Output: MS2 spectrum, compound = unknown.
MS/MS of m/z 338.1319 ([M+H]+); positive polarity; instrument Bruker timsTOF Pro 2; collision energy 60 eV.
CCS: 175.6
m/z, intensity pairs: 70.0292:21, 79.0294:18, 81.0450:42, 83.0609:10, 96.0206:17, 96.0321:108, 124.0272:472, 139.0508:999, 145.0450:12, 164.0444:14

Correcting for [M+H]+, the parent compound comes out at 338.1319 - 1.0073 = 337.1246 Da.
59 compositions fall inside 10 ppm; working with C16H17F2N3O3 (+2.4 ppm; RDBE 9).
Reading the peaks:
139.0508 C6H7N2O2+, loss of C10H11F2NO
124.0272 C5H4N2O2+, loss of C11H14F2NO
96.0321 C4H4N2O+, loss of C12H14F2NO2
81.0450 C4H5N2+, loss of C12H13F2NO3
Substructure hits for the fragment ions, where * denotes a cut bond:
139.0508 *C(=O)c1cc(OC)n(C)n1
81.0450 *c1cc(*)n(C)n1
Answer: C16H17F2N3O3, c1(OC)cc(C(=O)N2CC(O)CC2c2cc(F)ccc2F)nn1C
